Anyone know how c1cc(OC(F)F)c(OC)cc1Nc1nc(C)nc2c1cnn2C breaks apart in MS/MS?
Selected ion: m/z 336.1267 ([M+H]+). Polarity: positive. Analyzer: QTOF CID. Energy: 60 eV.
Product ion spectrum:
268.120  24 | 254.104  37 | 238.109  19 | 226.109  98 | 225.100  27 | 224.094  22 | 214.109  50 | 212.093  22 | 201.101  58 | 200.094  23 | 148.074  71 | 147.067  100 | 133.057  25 | 122.072  23 | 107.048  20 | 80.038  68
Collision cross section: 178.5
